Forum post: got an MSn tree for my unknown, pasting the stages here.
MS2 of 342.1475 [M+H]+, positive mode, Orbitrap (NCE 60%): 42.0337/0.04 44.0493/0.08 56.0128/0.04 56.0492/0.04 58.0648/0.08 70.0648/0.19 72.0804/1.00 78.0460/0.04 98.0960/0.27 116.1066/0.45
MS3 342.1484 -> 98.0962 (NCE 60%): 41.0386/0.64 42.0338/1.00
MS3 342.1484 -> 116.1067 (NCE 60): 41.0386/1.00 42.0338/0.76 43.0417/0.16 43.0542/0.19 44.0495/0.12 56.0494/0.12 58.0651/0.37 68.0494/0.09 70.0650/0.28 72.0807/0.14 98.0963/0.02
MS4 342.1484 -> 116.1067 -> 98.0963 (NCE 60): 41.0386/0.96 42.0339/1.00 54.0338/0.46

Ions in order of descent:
C15H24N3O4S+ -(C9H12N2O4S)-> C6H12N+
C15H24N3O4S+ -(C9H10N2O3S)-> C6H14NO+ -(H2O)-> C6H12N+
1. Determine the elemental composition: C15H23N3O4S
2. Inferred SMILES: C(NC(=O)N1CCCOC(C)C1)c1cccc(NS(C)(=O)=O)c1
